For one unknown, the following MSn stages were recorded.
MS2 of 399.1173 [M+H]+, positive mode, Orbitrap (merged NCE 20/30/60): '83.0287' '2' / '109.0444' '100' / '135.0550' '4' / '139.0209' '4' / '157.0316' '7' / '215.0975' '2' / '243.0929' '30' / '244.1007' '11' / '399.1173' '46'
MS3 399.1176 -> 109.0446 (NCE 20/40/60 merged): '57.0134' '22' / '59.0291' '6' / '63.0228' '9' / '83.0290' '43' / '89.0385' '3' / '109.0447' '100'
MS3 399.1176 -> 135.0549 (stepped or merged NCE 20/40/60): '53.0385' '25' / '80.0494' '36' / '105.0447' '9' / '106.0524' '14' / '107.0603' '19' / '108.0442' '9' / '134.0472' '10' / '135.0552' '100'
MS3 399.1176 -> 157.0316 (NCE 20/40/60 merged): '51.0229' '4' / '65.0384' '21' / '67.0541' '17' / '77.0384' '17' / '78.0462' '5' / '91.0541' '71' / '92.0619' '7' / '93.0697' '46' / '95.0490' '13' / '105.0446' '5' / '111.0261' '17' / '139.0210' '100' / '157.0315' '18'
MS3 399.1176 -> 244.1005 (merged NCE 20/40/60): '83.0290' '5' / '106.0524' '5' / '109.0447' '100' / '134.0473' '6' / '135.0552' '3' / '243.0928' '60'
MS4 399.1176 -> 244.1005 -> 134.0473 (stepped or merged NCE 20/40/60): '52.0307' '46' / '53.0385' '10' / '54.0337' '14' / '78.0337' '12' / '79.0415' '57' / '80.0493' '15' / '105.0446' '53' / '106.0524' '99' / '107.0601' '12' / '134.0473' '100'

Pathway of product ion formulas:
C21H20FN2O3S+ -(C14H14N2O3S)-> C7H6F+
C21H20FN2O3S+ -(C14H13FO2S)-> C7H7N2O+
C21H20FN2O3S+ -(C14H11FN2O)-> C7H9O2S+
Q: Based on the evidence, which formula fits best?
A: C21H19FN2O3S
Q: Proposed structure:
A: Cc1ccc(S(=O)(=O)NN=Cc2ccc(OCc3ccccc3F)cc2)cc1
